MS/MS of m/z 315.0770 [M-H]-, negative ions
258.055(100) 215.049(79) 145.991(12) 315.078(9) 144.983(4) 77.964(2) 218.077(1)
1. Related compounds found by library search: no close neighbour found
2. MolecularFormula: C11H16N4O5S
3. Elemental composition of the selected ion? C11H15N4O5S-
4. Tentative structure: CNC(=O)N1CCN(S(=O)(=O)c2ccc(C(N)=O)o2)CC1
5. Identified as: 4-[(5-carbamoylfuran-2-yl)sulfonyl]-N-methylpiperazine-1-carboxamide
6. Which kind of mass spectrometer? Bruker timsTOF Pro 2
7. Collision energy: stepped 20/40/60 eV
8. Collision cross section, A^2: 161.7
